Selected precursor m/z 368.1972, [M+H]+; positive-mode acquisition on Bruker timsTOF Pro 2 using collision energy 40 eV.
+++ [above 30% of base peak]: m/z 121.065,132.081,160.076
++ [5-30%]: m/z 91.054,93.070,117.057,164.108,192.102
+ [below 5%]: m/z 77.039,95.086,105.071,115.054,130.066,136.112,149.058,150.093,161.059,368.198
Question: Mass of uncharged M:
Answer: 367.1896
Question: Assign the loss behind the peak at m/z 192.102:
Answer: C10H12N2O
Question: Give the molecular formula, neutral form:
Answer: C21H25N3O3
Question: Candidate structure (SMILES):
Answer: CN(C)C(=O)COc1cccc(CNC(=O)C2CCCc3cccnc32)c1
